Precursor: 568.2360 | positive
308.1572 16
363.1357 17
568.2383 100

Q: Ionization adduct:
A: [M+H]+
Q: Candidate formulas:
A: C32H30FN5O4 (+1.0 ppm), C29H37ClF3N3OS (-1.9 ppm), C23H36ClF2N5O7 (+2.8 ppm), C22H42N5O6PS2 (-4.7 ppm); 211 CHNOPSFCl formulas within 5 ppm
Q: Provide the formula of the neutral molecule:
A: C32H30FN5O4
Q: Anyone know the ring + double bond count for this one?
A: 20
Q: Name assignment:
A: Mezigdomide
Q: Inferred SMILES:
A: N#Cc1ccc(N2CCN(Cc3ccc(COc4cccc5c4CN(C4CCC(=O)NC4=O)C5=O)cc3)CC2)c(F)c1
Q: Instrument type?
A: Orbitrap ID-X
Q: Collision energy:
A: NCE 20%
